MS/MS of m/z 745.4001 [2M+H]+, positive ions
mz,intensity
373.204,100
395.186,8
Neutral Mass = 372.1962
Formula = C20H25FN4O2
Fragments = 373.204 C20H26FN4O2+
Instrument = Bruker timsTOF Pro 2
Collision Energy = 20 eV
Ccs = 284.2
